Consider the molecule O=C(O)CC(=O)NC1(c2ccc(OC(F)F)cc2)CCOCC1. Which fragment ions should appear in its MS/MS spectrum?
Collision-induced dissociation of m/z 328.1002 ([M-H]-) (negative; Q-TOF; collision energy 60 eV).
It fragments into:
67.001(7.0) [CHF2O-] 89.040(9.9) 93.035(38.0) [C6H5O-] 106.043(8.9) 110.060(18.8) [C6H8NO-] 115.019(10.5)
117.035(23.6) 130.029(10.2) [C8H4NO-] 130.043(8.7) 143.031(100.0) [C7H5F2O-] 156.044(5.8) [C10H6NO-] 157.045(12.1)
159.083(9.4) 169.067(10.1) 183.025(7.2) 190.029(6.1)
